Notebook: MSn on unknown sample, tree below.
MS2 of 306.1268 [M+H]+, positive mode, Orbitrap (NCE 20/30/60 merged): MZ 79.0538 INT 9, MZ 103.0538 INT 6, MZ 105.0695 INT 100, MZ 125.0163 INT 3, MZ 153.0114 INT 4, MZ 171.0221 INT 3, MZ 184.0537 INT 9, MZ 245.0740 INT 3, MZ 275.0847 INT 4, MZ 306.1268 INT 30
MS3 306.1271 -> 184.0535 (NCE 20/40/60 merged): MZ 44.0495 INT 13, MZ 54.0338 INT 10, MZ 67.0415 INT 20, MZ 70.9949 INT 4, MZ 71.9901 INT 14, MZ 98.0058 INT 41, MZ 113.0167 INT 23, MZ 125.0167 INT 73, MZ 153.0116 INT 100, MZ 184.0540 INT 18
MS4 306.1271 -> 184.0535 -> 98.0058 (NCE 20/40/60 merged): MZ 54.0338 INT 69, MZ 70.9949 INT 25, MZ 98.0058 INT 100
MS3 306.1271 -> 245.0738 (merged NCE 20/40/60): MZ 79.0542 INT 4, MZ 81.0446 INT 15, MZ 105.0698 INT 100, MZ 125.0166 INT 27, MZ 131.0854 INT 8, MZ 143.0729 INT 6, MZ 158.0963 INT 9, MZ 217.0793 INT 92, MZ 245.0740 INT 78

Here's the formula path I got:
C15H20N3O2S+ -(C8H10O)-> C7H10N3OS+
C15H20N3O2S+ -(C2H7NO)-> C13H13N2OS+
{"formula": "C15H19N3O2S", "smiles": "c1cccc(CSc2ncc(CO)n2CC(=O)NC)c1C"}
